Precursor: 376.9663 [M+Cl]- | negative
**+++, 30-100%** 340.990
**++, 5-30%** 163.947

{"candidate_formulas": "C10H8Cl2N8S (-0.2 ppm), C14H9Cl2FN2O3 (-1.5 ppm), C9H12Cl2F4N2OS (-4.3 ppm); 64 CHNOPSFCl formulas within 5 ppm", "formula": "C14H9Cl2FN2O3", "precursor_ion": "C14H9Cl3FN2O3-", "fragments": "340.990 C14H8Cl2FN2O3-; 163.947 C5HCl2FN-", "groups": "ester; amide; methoxy; benzene ring; pyridine; aryl fluoride; aryl chloride", "smiles": "COC(=O)c1cccc(NC(=O)c2cc(F)c(Cl)nc2Cl)c1", "instrument": "Orbitrap ID-X", "collision_energy": "NCE 15%"}
